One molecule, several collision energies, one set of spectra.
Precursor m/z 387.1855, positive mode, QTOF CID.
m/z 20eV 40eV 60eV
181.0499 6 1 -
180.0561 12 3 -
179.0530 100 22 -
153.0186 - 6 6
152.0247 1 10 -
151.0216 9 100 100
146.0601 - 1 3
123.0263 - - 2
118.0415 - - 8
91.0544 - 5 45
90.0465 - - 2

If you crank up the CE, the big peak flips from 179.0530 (C10H11OS+) to 151.0216 (C8H7OS+).
{"adduct": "[M+H]+", "formula": "C20H26N4O2S", "smiles": "CCSCc1ccccc1C(=O)N1CC(C(N)=O)C(c2cnn(C)c2C)C1"}
